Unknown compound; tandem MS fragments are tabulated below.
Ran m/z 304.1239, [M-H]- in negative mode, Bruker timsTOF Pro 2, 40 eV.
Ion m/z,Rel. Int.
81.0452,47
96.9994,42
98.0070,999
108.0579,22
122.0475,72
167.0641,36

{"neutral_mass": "305.1310", "fragments": "167.0641 C8H11N2S-; 98.0070 C4H4NS-; 96.9994 C4H3NS-; 81.0452 C4H5N2-", "formula": "C14H19N5OS", "groups": "urea, pyrazole, thiazole", "smiles": "Cc1csc(C(NC(=O)NCc2ccnn2C)C2CC2)n1", "name": "3-[cyclopropyl(4-methyl-1,3-thiazol-2-yl)methyl]-1-[(1-methyl-1H-pyrazol-5-yl)methyl]urea"}
